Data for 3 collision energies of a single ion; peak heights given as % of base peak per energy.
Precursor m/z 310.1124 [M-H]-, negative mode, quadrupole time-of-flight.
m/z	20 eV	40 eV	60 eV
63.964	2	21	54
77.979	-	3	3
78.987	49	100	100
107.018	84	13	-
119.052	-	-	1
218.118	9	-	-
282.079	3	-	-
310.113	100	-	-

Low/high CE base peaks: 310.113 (C15H20NO4S-) / 78.987 (CH3O2S-).
1. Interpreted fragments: 107.018 C3H7O2S-; 78.987 CH3O2S-; 63.964 O2S-
2. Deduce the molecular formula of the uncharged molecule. C15H21NO4S
3. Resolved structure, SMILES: CCS(=O)(=O)CC(=O)NCC1CCOC1c1ccccc1
